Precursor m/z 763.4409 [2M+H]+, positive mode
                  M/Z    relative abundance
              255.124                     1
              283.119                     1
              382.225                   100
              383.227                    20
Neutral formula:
C21H27N5O2
For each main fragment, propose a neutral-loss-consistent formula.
382.225 C21H28N5O2+
Determine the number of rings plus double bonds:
11
Assigned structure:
C1(C(=O)N2CCCCCC2)CCN(C(=O)c2cccc(-n3cncn3)c2)CC1
Which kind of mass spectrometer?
Bruker timsTOF Pro 2
Which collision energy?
40 eV
Collision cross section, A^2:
277.7
